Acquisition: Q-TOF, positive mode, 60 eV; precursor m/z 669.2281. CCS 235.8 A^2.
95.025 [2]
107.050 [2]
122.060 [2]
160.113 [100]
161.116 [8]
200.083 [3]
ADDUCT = [2M+H]+
FORMULA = C15H18N4O3S
FRAGMENTS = 200.083 C11H10N3O+
SMILES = O=C(NCc1ccc(S(=O)(=O)N2CCCC2)cc1)c1cc[nH]n1
